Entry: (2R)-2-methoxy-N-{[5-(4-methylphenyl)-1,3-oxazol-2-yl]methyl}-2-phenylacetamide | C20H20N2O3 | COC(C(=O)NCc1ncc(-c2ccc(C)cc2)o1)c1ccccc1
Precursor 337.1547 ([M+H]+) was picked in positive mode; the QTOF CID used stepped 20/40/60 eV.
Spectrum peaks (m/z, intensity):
over 30%: [91.055 [C7H7+], 117.070, 121.065 [C8H9O+], 172.076 [C11H10NO+], 305.129 [C19H17N2O2+]]
5 to 30%: [115.055 [C9H7+], 119.049 [C8H7O+], 185.071 [C11H9N2O+], 220.113, 248.107, 287.118 [C19H15N2O+]]
CCS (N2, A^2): 186.8
